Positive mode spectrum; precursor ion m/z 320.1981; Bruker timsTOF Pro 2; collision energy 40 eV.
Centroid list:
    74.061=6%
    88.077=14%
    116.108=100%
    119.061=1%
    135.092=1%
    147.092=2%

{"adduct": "[M+H]+", "formula": "C17H25N3O3", "groups": "amide; lactam; alcohol; tertiary amine; benzene ring", "smiles": "N1C(=O)CC(C)N(C(=O)CN(CCC)CCO)c2ccccc21"}
